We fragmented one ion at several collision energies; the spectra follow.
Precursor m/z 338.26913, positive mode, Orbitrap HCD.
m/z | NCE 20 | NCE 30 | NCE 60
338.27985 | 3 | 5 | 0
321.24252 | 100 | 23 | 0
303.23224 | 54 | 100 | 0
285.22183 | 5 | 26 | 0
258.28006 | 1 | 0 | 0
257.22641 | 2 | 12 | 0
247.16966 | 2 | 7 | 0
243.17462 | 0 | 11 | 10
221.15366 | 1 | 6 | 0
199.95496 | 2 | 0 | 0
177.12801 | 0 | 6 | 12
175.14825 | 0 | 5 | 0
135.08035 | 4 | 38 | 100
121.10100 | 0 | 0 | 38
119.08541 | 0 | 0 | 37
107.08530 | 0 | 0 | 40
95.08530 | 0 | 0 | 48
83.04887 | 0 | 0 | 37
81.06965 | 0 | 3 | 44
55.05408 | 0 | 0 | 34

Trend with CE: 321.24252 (C20H33O3+) dominant early, 135.08035 (C9H11O+) dominant late.
- which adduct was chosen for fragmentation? [M+NH4]+
- Determine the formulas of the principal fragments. 321.24252 C20H33O3+, 303.23224 C20H31O2+, 285.22183 C20H29O+, 257.22641 C19H29+, 243.17462 C17H23O+, 177.12801 C12H17O+, 135.08035 C9H11O+, 121.10100 C9H13+
- Proposed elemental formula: C20H32O3
- Predicted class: Lipids and lipid-like molecules > Prenol lipids > Diterpenoids
- 2D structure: CC1=CC(=O)CC2C1(C)CCC(C)C2(C)CCC(C)CC(=O)O
- Chemical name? DITERPENE DERIV 329
